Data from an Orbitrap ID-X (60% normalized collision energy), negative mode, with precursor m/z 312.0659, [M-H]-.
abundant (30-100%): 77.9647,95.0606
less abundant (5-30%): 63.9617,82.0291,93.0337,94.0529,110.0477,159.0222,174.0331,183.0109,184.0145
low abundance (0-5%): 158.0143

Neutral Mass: 313.0732
Formula: C12H15N3O5S
Smiles: Cc1n[nH]c(C)c1S(=O)(=O)NCc1cc(C(=O)O)c(C)o1
